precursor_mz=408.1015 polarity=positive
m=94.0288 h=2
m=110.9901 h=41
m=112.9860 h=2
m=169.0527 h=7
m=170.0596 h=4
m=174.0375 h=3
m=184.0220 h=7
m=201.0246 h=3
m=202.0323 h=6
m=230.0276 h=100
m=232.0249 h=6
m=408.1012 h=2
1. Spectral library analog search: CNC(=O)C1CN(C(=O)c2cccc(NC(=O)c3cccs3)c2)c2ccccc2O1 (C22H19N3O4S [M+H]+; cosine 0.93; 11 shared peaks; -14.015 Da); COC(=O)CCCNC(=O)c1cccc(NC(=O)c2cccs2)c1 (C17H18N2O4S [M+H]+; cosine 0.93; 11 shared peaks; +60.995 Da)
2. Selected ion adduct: [M+H]+
3. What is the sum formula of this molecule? C21H17N3O4S
4. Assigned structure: NC(=O)C1CN(C(=O)c2cccc(NC(=O)c3cccs3)c2)c2ccccc2O1
5. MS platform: Bruker timsTOF Pro 2
6. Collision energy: 20/40/60 eV combined
7. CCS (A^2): 192.4
